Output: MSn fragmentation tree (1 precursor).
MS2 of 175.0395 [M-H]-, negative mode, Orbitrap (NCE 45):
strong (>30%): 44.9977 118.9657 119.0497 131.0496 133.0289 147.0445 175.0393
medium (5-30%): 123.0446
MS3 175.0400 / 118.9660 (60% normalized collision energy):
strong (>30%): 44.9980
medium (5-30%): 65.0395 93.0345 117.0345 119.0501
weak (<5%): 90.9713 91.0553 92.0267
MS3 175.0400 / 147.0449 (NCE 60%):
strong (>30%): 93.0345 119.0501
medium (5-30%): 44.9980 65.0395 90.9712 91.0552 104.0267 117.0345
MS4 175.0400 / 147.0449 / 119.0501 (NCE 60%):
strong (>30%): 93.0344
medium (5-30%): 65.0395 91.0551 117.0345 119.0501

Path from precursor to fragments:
C10H7O3-, minus CO gives C9H7O2-, minus CO gives C8H7O-
1. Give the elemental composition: C10H8O3
2. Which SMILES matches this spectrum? Cc1cc(=O)oc2cc(O)ccc12
3. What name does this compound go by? 4-methylumbelliferone
